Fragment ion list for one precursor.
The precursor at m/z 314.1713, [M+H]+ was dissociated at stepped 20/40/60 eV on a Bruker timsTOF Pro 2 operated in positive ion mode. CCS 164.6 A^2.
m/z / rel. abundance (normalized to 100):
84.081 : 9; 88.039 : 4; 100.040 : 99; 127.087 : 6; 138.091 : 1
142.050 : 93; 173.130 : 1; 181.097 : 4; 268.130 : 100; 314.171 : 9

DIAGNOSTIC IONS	84.081 = tetrahydropyridinium (piperidine type)
FORMULA	C14H23N3O5
GROUPS	amide; carbamate; piperidine
NAME	ethyl N-{1-[3-(2-oxo-1,3-oxazolidin-3-yl)propanoyl]piperidin-3-yl}carbamate
SMILES	C1CCN(C(=O)CCN2CCOC2=O)CC1NC(=O)OCC
